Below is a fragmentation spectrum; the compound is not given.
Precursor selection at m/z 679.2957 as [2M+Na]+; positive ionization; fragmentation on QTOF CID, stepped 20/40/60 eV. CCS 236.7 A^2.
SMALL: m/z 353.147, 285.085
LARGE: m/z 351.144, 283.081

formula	C17H20N4O3
smiles	CC1(c2nc(-c3cccnc3OC3CCCC3)no2)CNC(=O)C1
name	4-{3-[2-(cyclopentyloxy)pyridin-3-yl]-1,2,4-oxadiazol-5-yl}-4-methylpyrrolidin-2-one
